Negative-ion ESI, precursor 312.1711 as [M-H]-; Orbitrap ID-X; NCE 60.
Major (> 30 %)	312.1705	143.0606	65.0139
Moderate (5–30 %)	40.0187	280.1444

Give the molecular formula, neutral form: C18H23N3O2
Can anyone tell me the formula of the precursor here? C18H22N3O2-
From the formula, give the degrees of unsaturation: 9
What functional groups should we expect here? amide, methoxy, benzene ring, piperidine, pyrazole
Resolved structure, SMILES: C1CC(CCOC)CCN1C(=O)c1cc(-c2ccccc2)n[nH]1
What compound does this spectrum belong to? 4-(2-METHOXYETHYL)-1-(3-PHENYL-1H-PYRAZOLE-5-CARBONYL)PIPERIDINE
